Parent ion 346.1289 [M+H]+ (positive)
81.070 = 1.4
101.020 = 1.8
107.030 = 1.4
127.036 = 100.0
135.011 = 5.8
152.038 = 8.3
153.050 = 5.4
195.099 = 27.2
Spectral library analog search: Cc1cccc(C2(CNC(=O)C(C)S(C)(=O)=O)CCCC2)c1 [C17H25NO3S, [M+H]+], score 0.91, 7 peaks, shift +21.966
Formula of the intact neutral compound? C16H21F2NO3S
Write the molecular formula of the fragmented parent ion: C16H22F2NO3S+
Interpreted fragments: 195.099 C12H13F2+; 153.050 C9H7F2+; 152.038 C4H10NO3S+; 135.011 C4H7O3S+; 127.036 C7H5F2+
Functional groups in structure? amide; sulfone; benzene ring; aryl fluoride
Connectivity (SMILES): CS(=O)(=O)CCC(=O)NC(c1ccc(F)cc1F)C1CCCC1
MS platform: Bruker timsTOF Pro 2
Energy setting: 20/40/60 eV combined
CCS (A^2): 181.4
